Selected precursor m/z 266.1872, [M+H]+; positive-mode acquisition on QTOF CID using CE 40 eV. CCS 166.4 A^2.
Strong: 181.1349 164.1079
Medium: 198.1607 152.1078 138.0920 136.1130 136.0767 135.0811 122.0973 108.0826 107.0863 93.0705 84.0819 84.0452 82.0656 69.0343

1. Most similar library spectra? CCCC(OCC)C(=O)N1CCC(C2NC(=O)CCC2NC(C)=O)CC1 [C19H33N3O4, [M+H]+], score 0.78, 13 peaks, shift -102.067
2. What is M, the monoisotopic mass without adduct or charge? 265.1790
3. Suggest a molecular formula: C14H23N3O2
4. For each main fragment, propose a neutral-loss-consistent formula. 198.1607 C10H20N3O+, 181.1349 C10H17N2O+, 164.1079 C10H14NO+, 152.1078 C9H14NO+, 136.0767 C8H10NO+
5. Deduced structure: O=C1CCC(NC(=O)C2CC2)C(C2CCNCC2)N1
6. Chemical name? N-[(2S,3R)-6-oxo-[2,4'-bipiperidin]-3-yl]cyclopropanecarboxamide
